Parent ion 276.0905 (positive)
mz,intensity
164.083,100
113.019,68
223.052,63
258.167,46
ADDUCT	[M+H-CH3OH]+
FORMULA	C13H17N5O2S
FRAGMENTS	223.052 C8H9N5OS+, 164.083 C8H10N3O+
SMILES	COCc1csc(NC(=O)Nc2cc(C3CC3C)n[nH]2)n1
NAME	3-[4-(methoxymethyl)-1,3-thiazol-2-yl]-1-[3-(2-methylcyclopropyl)-1H-pyrazol-5-yl]urea
INSTRUMENT	Bruker timsTOF Pro 2
COLLISION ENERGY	20 eV
CCS	162.9
